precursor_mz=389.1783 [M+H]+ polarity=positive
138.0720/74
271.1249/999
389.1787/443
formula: C23H21FN4O
smiles: O=C(NCc1ccccc1)NC(Cn1cnc2ccccc21)c1ccc(F)cc1
name: 3-[2-(1H-1,3-benzodiazol-1-yl)-1-(4-fluorophenyl)ethyl]-1-benzylurea
instrument: Bruker timsTOF Pro 2
collision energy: 20 eV
ccs: 189.7
